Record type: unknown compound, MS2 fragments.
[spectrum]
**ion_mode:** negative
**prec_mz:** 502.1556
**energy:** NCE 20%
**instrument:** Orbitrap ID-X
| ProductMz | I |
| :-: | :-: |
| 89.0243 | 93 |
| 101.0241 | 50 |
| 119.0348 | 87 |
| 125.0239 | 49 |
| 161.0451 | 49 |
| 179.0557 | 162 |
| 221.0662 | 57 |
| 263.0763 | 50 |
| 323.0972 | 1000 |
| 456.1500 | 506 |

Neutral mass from [M+HCOO]-: 502.1556 - 44.9982 = 457.1574 Da.
Formula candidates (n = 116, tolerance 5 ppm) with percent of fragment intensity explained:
C14H28N5O10P 0.0 ppm, 100%
C19H22F3N5O5 +0.2 ppm, 100%
C15H28ClN5O9 -0.3 ppm, 100%
C20H26F2N3O5P -0.9 ppm, 100%
C20H27NO11 -2.2 ppm, 100%
Parsimony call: C20H27NO11 (-2.2 ppm, RDBE 8) beats C14H28N5O10P, which covers the fragments equally but needs more heteroatom kinds.
Assign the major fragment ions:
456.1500 C20H26NO11-, loss of formic acid from the adduct (CH2O2)
323.0972 C12H19O10-, loss of C9H9NO3
263.0763 C10H15O8-, loss of C11H13NO5
221.0662 C8H13O7-, loss of C13H15NO6
179.0557 C6H11O6-, loss of C15H17NO7
161.0451 C6H9O5-, loss of C15H19NO8
119.0348 C4H7O4-, loss of C17H21NO9
101.0241 C4H5O3-, loss of C17H23NO10
89.0243 C3H5O3-, loss of C18H23NO10
Fragmentation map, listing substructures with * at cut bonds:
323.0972 *C1OC(COC2OC(CO)C(O)C(O)C2O)C(O)C(O)C1O
263.0763 *C(O)C(O)C(*)COC1OC(CO)C(O)C(O)C1O
221.0662 *OC(*)COC1OC(CO)C(O)C(O)C1O
179.0557 *OC1OC(CO)C(O)C(O)C1O
Answer: amygdalin; C20H27NO11; N#CC(OC1OC(COC2OC(CO)C(O)C(O)C2O)C(O)C(O)C1O)c1ccccc1
What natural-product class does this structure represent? Amino acids and Peptides; Amino acid glycosides; Cyanogenic glycosides
The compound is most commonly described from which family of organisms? Rosaceae
